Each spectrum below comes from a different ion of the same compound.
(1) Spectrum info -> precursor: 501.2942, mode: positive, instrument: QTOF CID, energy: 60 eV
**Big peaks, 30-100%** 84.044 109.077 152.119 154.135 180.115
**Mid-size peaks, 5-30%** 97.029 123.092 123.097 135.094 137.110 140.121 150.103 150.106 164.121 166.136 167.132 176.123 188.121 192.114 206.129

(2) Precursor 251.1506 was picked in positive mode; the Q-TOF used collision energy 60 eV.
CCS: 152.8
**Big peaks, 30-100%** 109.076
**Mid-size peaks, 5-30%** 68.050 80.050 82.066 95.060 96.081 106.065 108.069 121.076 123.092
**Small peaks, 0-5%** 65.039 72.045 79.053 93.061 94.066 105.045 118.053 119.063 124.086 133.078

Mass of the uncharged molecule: 250.1435 from 501.2942 as [2M+H]+, 250.1433 from 251.1506 as [M+H]+.
Top-ranked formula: C12H18N4O2. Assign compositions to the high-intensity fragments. from the [M+H]+ precursor, 123.092 C7H11N2+, 109.076 C6H9N2+, 95.060 C5H7N2+, 82.066 C5H8N+, 80.050 C5H6N+. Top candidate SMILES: Cn1ncc2c1CCCN(C(=O)C1(O)CNC1)C2. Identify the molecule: 3-{1-methyl-1H,4H,5H,6H,7H,8H-pyrazolo[4,3-c]azepine-5-carbonyl}azetidin-3-ol.
